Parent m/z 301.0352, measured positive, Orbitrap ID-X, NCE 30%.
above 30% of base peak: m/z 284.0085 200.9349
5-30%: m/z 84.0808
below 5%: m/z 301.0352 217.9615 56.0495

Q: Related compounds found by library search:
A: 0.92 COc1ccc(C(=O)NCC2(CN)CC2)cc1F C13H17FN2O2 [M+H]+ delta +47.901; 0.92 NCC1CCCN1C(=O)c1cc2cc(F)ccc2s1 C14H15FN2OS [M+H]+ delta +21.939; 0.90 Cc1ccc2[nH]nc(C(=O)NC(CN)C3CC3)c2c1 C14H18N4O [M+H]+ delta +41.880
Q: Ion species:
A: [M+H]+
Q: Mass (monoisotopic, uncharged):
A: 300.0274
Q: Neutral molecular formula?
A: C12H14BrFN2O
Q: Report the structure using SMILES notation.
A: NCC1CCCN1C(=O)c1ccc(Br)cc1F
